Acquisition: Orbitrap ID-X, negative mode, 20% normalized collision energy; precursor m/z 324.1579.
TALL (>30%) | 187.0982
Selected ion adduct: [M-H]-
Determine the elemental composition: C16H19N7O
Output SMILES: CCn1cc(NC(=O)N2CCN(c3ccc(C#N)cn3)CC2)cn1
